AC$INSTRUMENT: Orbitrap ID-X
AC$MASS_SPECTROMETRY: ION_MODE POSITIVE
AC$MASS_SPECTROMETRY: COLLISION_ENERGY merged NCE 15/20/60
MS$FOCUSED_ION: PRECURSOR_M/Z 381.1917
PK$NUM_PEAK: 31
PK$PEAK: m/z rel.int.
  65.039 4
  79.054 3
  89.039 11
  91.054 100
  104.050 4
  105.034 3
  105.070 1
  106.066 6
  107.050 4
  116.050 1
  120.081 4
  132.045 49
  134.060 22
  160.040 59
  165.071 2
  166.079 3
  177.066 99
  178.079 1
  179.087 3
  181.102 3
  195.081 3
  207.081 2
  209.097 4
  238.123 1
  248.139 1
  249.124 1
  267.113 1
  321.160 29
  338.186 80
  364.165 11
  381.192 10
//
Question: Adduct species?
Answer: [M+H]+
Question: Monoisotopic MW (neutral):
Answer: 380.1848
Question: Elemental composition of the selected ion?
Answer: C21H25N4O3+
Question: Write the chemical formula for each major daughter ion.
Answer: 338.186 C20H24N3O2+, 177.066 C9H9N2O2+, 160.040 C9H6NO2+, 132.045 C8H6NO+, 91.054 C7H7+
Question: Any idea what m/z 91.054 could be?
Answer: C7H7+
Question: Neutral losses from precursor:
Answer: CHNO (isocyanic acid) to 338.186
Question: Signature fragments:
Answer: 91.054 = benzyl/tropylium
Question: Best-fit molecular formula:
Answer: C21H24N4O3
Question: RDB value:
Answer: 12
Question: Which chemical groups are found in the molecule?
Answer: amide, lactam, urea, benzene ring
Question: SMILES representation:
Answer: NC(=O)NCc1ccc(C(=O)NCC2CC(=O)N(Cc3ccccc3)C2)cc1
